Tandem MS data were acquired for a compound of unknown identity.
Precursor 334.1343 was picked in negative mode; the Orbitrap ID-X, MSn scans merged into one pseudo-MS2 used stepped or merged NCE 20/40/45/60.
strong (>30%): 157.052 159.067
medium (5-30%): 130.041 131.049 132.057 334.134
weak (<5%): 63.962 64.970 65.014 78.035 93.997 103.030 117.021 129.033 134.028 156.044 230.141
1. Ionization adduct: [M-H]-
2. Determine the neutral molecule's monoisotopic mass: 335.1416
3. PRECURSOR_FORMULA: C15H20N5O2S-
4. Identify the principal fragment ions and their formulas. 159.067 C8H7N4-; 157.052 C8H5N4-; 132.057 C7H6N3-; 131.049 C7H5N3-; 130.041 C7H4N3-
5. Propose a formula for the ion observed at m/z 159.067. C8H7N4-
6. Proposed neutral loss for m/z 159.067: C7H13NO2S
7. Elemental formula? C15H21N5O2S
8. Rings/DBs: 8
9. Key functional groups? sulfonamide; pyrimidine
10. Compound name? N-methyl-N-[(1-{6-methyl-5H-pyrrolo[3,2-d]pyrimidin-4-yl}azetidin-3-yl)methyl]cyclopropanesulfonamide
11. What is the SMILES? Cc1cc2ncnc(N3CC(CN(C)S(=O)(=O)C4CC4)C3)c2[nH]1
